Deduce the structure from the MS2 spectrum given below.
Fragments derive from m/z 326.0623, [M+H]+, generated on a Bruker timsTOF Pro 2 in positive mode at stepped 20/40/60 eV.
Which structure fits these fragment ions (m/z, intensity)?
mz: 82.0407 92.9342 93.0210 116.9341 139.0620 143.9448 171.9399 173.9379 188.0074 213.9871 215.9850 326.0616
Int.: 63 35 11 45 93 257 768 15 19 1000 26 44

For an [M+H]+ ion, the uncharged species has mass 326.0623 - 1.0073 = 325.0550 Da.
The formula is C12H16BrN5O (+3.7 ppm, RDBE 7).
Candidate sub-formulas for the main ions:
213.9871 C8H9BrNO+, loss of C4H8N4
171.9399 C5H3BrNO+, loss of C7H14N4
143.9448 C4H3BrN+, loss of C8H14N4O
139.0620 C5H7N4O+, loss of C7H10BrN
82.0407 C3H4N3+, loss of C9H13BrN2O
Fragment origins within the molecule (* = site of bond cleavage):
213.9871 *C(=O)c1cc(Br)cn1C(C)C
171.9399 *C(=O)c1cc(Br)cn1*
143.9448 *c1cc(Br)cn1*
139.0620 *C(=O)N(C)Cc1nnc[nH]1
Record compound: 4-bromo-N-methyl-1-(propan-2-yl)-N-[(4H-1,2,4-triazol-3-yl)methyl]-1H-pyrrole-2-carboxamide [C12H16BrN5O] C(c1nnc[nH]1)N(C)C(=O)c1cc(Br)cn1C(C)C
